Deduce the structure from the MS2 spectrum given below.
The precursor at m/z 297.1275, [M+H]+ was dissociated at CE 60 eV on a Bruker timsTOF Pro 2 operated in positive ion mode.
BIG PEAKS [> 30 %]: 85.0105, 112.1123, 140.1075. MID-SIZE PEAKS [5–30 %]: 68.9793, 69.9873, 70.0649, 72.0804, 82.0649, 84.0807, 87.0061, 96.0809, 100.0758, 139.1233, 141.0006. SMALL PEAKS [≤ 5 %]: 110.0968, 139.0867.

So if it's [M+H]+, the molecule itself is 297.1275 - 1.0073 = 296.1202 Da.
My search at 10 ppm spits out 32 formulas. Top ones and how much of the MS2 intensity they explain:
C11H21FN2O4S -1.3 ppm, 95%
C14H20N2O3S +2.6 ppm, 98%
C9H21ClN6OS +5.5 ppm, 98%
C8H21N6O2PS +6.1 ppm, 100%
Coverage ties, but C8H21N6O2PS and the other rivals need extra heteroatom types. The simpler C14H20N2O3S is right (+2.6 ppm; RDBE 6).
With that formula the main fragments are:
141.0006 C6H5O2S+, loss of C8H16N2O
140.1075 C8H14NO+, loss of C6H7NO2S
112.1123 C7H14N+, loss of C7H7NO3S
96.0809 C6H10N+, loss of C8H11NO3S
85.0105 C4H5S+, loss of C10H16N2O3
82.0649 C5H8N+, loss of C9H13NO3S
70.0649 C4H8N+, loss of C10H13NO3S
For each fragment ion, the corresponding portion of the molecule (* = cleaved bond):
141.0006 *C(=O)c1ccc(SC)o1
140.1075 *CC(C)N1CCCCC1=O
We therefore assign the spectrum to c1cc(C(=O)NCC(C)N2CCCCC2=O)oc1SC, a compound of formula C14H20N2O3S.
